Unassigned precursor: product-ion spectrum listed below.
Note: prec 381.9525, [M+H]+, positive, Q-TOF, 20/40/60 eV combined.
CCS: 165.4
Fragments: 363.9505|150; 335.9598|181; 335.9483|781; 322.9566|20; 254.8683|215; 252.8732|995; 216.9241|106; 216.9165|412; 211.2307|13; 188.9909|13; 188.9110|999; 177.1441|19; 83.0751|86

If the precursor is [M+H]+, then M = 381.9525 - 1.0073 = 380.9452 Da.
Elemental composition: C12H13BrClNO4S, +4.0 ppm, RDBE 6.
Reading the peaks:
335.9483 C11H12BrClNO2S+, loss of formic acid (or H2O + CO) (CH2O2)
252.8732 C6H3BrClO2S+, loss of C6H11NO2
188.9110 C6H3BrCl+, loss of C6H11NO4S
Observed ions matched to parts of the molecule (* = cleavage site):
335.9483 *C1CCCN(S(=O)(=O)c2cc(Cl)ccc2Br)C1
252.8732 *S(=O)(=O)c1cc(Cl)ccc1Br
188.9110 *c1cc(Cl)ccc1Br
Here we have 1-(2-bromo-5-chlorobenzenesulfonyl)piperidine-3-carboxylic acid, C12H13BrClNO4S, whose SMILES is O=C(O)C1CCCN(S(=O)(=O)c2cc(Cl)ccc2Br)C1.
